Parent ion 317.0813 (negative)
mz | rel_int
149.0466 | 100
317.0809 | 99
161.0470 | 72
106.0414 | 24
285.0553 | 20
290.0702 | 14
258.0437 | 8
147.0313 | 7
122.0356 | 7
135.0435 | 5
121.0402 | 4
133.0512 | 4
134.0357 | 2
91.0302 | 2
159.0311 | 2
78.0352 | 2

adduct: [M-H]-
formula: C15H15ClN4O2
fragments: 161.0470 C7H5N4O-, 149.0466 C6H5N4O-, 106.0414 C5H4N3-
rdbe: 10
groups: methoxy; benzene ring; pyrimidine; aryl chloride
smiles: COC(CNc1ncnc2onc(C)c12)c1ccc(Cl)cc1
instrument: Bruker timsTOF Pro 2
collision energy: stepped 20/40/60 eV
ccs: 173.4
